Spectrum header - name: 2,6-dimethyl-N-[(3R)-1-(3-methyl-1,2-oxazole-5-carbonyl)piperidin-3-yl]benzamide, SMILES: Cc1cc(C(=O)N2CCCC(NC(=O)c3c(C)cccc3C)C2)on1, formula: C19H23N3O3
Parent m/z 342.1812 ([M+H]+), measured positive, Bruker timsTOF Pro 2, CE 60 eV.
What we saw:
strong (>30%): 105.0703 [C8H9+]
medium (5-30%): 77.0387 [C6H5+] 79.0545 103.0547 [C8H7+] 133.0656 [C9H9O+]
CCS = 181.3
